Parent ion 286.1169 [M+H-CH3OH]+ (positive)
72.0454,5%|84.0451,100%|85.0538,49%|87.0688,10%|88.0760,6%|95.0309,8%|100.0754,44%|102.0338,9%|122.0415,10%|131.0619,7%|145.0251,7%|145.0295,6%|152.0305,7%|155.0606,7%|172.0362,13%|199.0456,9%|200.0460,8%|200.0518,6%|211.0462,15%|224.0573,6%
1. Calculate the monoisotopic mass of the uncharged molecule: 317.1351
2. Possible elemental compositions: C11H19F4N3O3 (-1.3 ppm), C14H18F3N3O2 (+2.3 ppm), C19H21ClFN (+3.7 ppm), C12H23N5OS2 (+4.5 ppm); 39 CHNOPSFCl formulas within 10 ppm
3. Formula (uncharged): C14H18F3N3O2
4. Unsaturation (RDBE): 6
5. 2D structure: COC(CN(C)Cc1nc2cc(C(F)(F)F)ccc2[nH]1)OC
6. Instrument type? Bruker timsTOF Pro 2
7. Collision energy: 60 eV
8. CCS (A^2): 169.4
